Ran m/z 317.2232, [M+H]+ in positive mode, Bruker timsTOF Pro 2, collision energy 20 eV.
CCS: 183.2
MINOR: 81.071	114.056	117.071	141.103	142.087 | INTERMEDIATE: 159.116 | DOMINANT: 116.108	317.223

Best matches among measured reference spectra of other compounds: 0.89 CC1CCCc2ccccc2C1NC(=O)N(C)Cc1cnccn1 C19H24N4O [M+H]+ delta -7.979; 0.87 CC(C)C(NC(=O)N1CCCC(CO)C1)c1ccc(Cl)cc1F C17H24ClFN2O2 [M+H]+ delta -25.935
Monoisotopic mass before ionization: 316.2151
Which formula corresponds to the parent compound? C19H28N2O2
Which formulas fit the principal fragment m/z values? 159.116 C12H15+; 142.087 C7H12NO2+; 141.103 C7H13N2O+; 116.108 C6H14NO+
Ring/double-bond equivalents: 7
SMILES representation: c1ccc2c(c1)C(NC(=O)N1CCCC1CCO)CCC2(C)C
